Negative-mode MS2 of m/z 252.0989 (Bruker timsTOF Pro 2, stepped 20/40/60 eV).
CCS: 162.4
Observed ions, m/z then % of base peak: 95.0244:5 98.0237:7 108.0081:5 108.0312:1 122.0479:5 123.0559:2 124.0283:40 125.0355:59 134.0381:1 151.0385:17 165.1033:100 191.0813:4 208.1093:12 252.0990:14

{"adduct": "[M-H]-", "precursor_ion": "C11H14N3O4-", "fragments": "208.1093 C10H14N3O2-, 191.0813 C10H11N2O2-, 125.0355 C5H5N2O2-, 124.0283 C5H4N2O2-, 108.0081 C5H2NO2-, 98.0237 C4H4NO2-, 95.0244 C4H3N2O-", "formula": "C11H15N3O4", "smiles": "CC(C)CC(NC(=O)c1ccc(=O)[nH]n1)C(=O)O"}
